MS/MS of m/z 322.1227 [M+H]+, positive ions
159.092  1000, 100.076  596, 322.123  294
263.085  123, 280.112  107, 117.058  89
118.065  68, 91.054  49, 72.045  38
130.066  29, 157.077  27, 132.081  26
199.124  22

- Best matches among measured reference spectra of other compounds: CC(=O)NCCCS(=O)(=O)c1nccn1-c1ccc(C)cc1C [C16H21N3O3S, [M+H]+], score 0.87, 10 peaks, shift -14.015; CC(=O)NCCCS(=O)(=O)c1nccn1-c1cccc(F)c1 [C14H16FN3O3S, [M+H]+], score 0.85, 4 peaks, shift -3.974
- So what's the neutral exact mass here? 321.1147
- Anyone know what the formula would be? C15H19N3O3S
- Assigned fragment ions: 280.112 C13H18N3O2S+; 263.085 C13H15N2O2S+; 159.092 C10H11N2+; 100.076 C5H10NO+; 91.054 C7H7+
- Proposed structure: CC(=O)NCCCS(=O)(=O)c1nccn1-c1ccccc1C
- Instrument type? Bruker timsTOF Pro 2
- CE: 20/40/60 eV combined
- CCS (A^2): 168.4
